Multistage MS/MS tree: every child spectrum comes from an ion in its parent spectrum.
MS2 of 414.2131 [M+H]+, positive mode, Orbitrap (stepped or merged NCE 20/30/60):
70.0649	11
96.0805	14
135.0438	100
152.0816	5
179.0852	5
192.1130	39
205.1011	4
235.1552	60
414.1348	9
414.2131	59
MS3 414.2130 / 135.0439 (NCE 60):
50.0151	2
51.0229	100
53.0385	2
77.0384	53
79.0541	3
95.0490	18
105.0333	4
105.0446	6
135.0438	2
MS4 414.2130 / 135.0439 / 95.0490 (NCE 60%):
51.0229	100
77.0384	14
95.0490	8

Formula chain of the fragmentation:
C21H28N5O4+, minus C13H21N5O2 gives C8H7O2+, minus C2O gives C6H7O+
Which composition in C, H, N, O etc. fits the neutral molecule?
C21H27N5O4
Annotation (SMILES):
Cn1nc(C2CCN(CC(=O)NCc3ccc4c(c3)OCO4)CC2)n(C2CC2)c1=O
